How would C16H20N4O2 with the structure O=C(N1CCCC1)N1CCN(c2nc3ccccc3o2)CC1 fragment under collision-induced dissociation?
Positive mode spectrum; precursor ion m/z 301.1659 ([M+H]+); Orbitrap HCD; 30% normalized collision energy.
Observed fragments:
55.0541 112 C4H7+
98.0598 999 C5H8NO+
230.0927 72 C12H12N3O2+
301.1662 47 C16H21N4O2+
